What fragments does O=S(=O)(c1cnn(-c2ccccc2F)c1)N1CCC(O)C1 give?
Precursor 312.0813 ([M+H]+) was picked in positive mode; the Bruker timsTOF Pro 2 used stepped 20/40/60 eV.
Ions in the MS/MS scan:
|m/z (Th)|intensity|annotation|
|---|---|---|
|68.0496|5|C4H6N+|
|70.0658|12|C4H8N+|
|75.0235|5||
|83.0293|9||
|95.0296|35|C6H4F+|
|97.0766|13||
|107.0300|17||
|121.0658|44||
|122.0406|100||
|133.0455|58||
|134.0411|27||
|137.1070|8||
|149.1070|8||
|150.0222|11|C4H8NO3S+|
|161.0514|32|C9H6FN2+|
|163.0668|27|C9H8FN2+|
|225.0132|86|C9H6FN2O2S+|
|294.0712|23|C13H13FN3O2S+|
|312.0819|72|C13H15FN3O3S+|
Collision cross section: 167.6
